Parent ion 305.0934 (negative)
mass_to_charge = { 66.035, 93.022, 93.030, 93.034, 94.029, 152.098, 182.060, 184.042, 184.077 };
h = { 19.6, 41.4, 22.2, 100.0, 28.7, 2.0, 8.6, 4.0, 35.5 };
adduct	[M-H]-
formula	C18H14N2O3
smiles	O=C(Nc1ccccc1Oc1ccccc1)c1cc[nH]c(=O)c1
name	2-oxo-N-(2-phenoxyphenyl)-1,2-dihydropyridine-4-carboxamide
instrument	Bruker timsTOF Pro 2
collision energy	40 eV
ccs	178.4
